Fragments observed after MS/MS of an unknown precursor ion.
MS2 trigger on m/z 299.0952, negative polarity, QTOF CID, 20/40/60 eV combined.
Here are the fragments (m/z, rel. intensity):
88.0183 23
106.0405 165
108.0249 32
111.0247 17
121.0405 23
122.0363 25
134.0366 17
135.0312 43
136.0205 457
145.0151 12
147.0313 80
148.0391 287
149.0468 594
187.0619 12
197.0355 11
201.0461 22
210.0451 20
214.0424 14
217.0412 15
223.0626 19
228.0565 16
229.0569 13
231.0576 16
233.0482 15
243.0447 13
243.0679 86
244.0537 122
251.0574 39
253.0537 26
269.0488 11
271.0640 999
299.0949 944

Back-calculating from [M-H]-, 299.0952 + 1.0073 yields a neutral mass of 300.1025 Da.
Accurate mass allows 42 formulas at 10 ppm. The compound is C15H13FN4O2 (+0.7 ppm, 11 rings plus double bonds).
With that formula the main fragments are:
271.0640 C13H8FN4O2-, loss of ethylene (C2H4)
243.0679 C15H7N4-, loss of FH5O2
149.0468 C6H5N4O-, loss of C9H7FO
147.0313 C6H3N4O-, loss of C9H9FO
136.0205 C7H3FNO-, loss of C8H9N3O
135.0312 C5H3N4O-, loss of C10H9FO
106.0405 C5H4N3-, loss of C10H8FNO2
For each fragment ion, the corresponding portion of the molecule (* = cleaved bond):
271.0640 *Oc1ccc(F)cc1C(*)Nc1ncnc2onc(C)c12
149.0468 *Nc1ncnc2onc(C)c12
147.0313 *Nc1ncnc2onc(C)c12
135.0312 *Nc1ncnc2onc(*)c12
Pretty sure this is Cc1noc2ncnc(NC3CCOc4ccc(F)cc43)c12 - formula checks out as C15H13FN4O2.
Mirror-image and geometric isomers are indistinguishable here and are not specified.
